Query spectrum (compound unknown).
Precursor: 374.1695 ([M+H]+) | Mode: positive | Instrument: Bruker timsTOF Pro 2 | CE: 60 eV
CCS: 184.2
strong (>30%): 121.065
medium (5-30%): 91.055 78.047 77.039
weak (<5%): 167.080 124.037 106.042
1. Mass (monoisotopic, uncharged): 373.1613
2. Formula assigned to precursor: C17H23F3N3O3+
3. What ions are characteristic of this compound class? 121.065 = methoxybenzyl, 91.055 = benzyl/tropylium, 77.039 = phenyl
4. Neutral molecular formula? C17H22F3N3O3
5. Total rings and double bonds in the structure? 7
6. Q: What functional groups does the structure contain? amide, lactam, methoxy, tertiary amine, benzene ring, piperazine, trifluoromethyl
7. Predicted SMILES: COc1ccc(CN(C)C(=O)CN2CCN(CC(F)(F)F)C(=O)C2)cc1
